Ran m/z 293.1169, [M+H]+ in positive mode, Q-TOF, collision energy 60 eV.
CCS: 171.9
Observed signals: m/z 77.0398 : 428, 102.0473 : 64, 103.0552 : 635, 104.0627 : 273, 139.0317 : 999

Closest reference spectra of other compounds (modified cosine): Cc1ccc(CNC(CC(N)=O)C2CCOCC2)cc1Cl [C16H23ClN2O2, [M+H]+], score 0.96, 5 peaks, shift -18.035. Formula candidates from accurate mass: C9H14F2N6O3 (+0.3 ppm), C14H17ClN4O (+1.8 ppm), C7H13F5N6O (+8.6 ppm); 41 CHNOPSFCl formulas within 10 ppm. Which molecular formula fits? C14H17ClN4O. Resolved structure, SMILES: CC(=O)NCCc1cn(Cc2ccc(Cl)c(C)c2)nn1.
